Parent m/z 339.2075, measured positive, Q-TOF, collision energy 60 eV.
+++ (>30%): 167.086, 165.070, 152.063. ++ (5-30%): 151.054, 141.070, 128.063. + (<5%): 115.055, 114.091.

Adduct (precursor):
[M+H]+
What's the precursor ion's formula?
C21H27N2O2+
Annotate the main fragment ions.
167.086 C13H11+; 165.070 C13H9+; 114.091 C6H12NO+
Annotate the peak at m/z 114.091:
C6H12NO+
Mass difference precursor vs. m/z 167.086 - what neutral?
C8H16N2O2
Give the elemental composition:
C21H26N2O2
Propose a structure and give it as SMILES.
CN(C(=O)CN1CCC(O)CC1)C(c1ccccc1)c1ccccc1
